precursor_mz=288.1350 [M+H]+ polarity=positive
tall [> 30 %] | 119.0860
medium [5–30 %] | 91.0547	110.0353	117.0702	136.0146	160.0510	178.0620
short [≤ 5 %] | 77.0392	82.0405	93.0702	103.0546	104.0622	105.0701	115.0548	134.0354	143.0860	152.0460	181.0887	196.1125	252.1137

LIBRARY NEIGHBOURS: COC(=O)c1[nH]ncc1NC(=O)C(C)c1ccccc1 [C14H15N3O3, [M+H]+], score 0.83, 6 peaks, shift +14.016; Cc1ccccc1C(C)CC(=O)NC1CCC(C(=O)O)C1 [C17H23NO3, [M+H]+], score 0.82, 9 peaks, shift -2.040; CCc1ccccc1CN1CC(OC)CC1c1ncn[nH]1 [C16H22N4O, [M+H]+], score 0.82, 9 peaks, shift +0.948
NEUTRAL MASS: 287.1270
CANDIDATE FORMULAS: C15H17N3O3 (+2.5 ppm), C12H24ClF2NS (-3.1 ppm), C9H19F2N3O5 (-5.4 ppm), C10H23FNO5P (-7.2 ppm), C15H20ClF2N (+8.7 ppm); 27 CHNOPSFCl formulas within 10 ppm
FORMULA: C15H17N3O3
FRAGMENTS: 178.0620 C8H8N3O2+, 160.0510 C8H6N3O+, 136.0146 C5H2N3O2+, 119.0860 C9H11+, 117.0702 C9H9+, 110.0353 C4H4N3O+, 91.0547 C7H7+, 77.0392 C6H5+
DIAGNOSTIC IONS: 91.0547 = benzyl/tropylium; 77.0392 = phenyl
NAME: 5-[3-(2-methylphenyl)butanamido]-1H-pyrazole-3-carboxylic acid
SMILES: Cc1ccccc1C(C)CC(=O)Nc1cc(C(=O)O)n[nH]1
INSTRUMENT: Bruker timsTOF Pro 2
COLLISION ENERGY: 40 eV
CCS: 252.0
